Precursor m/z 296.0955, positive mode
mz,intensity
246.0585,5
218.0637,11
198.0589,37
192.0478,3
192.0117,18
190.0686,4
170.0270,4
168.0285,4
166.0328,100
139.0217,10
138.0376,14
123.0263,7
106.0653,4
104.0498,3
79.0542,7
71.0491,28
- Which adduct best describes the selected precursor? [M+H]+
- Provide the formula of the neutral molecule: C14H17NO4S
- Fragmentation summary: 198.0589 C9H12NO2S+, 166.0328 C8H8NOS+, 71.0491 C4H7O+
- Top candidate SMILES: COC(=O)c1c(NC(=O)C2CCCO2)sc2c1CCC2
- MS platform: Bruker timsTOF Pro 2
- Energy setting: 40 eV
- Collision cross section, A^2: 162.8
